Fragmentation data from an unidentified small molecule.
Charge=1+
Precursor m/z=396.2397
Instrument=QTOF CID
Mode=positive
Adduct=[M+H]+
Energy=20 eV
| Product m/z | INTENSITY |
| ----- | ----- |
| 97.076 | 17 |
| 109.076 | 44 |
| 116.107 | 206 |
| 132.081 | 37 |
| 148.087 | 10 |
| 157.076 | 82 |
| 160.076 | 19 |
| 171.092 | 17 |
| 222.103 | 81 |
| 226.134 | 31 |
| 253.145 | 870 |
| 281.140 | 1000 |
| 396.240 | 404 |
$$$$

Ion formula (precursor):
C22H30N5O2+
Assigned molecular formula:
C22H29N5O2
What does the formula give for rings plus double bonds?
11
Does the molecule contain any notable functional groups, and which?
alcohol; tertiary amine; aniline nitrogen; benzene ring; piperidine; pyrazole
Canonical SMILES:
Cc1c(-c2cc(CNc3ccccc3CN3CCC(CO)CC3)on2)cnn1C
Identity:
(1-{[2-({[3-(1,5-dimethyl-1H-pyrazol-4-yl)-1,2-oxazol-5-yl]methyl}amino)phenyl]methyl}piperidin-4-yl)methanol
